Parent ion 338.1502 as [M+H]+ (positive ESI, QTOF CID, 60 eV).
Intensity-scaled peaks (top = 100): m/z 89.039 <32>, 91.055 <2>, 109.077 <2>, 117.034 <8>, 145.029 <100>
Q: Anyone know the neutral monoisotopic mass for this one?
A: 337.1426
Q: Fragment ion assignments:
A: 145.029 C9H5O2+, 117.034 C8H5O+, 89.039 C7H5+
Q: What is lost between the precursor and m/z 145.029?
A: C10H15N3O
Q: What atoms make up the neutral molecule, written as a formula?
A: C19H19N3O3
Q: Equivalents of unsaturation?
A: 12
Q: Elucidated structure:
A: c1ccc2c(C(=O)NC3(c4noc(C5CC5)n4)CCCC3)coc2c1
